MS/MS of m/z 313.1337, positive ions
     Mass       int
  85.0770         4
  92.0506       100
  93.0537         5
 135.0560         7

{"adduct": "[M+H]+", "formula": "C13H20N4O3S", "fragments": "135.0560 C7H7N2O+; 92.0506 C6H6N+; 85.0770 C4H9N2+", "smiles": "C1CN(C(=O)NCc2ccccn2)CCN1S(=O)(=O)CC", "instrument": "Bruker timsTOF Pro 2", "collision_energy": "60 eV", "ccs": "161.4"}
